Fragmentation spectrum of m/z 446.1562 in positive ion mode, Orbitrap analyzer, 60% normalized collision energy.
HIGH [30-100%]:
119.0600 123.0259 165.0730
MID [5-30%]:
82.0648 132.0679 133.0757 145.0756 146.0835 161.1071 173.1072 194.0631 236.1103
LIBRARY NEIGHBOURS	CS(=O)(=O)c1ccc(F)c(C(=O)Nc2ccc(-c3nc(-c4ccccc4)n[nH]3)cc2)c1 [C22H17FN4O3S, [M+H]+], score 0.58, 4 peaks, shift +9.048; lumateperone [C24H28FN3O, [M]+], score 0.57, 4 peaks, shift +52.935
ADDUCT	[M+H]+
CANDIDATE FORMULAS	C22H27N3O3S2 (-1.0 ppm), C16H26F3N3O6S (-1.2 ppm), C24H22F3NO4 (-2.6 ppm), C22H30ClF2NS2 (+2.9 ppm), C20H18F3N7O2 (+3.4 ppm); 108 CHNOPSFCl formulas within 5 ppm
FORMULA	C22H27N3O3S2
SMILES	N(CCN1c2ccccc2N(C2CC2)S1(=O)=O)C(=O)Cc1ccc(SC(C)C)cc1
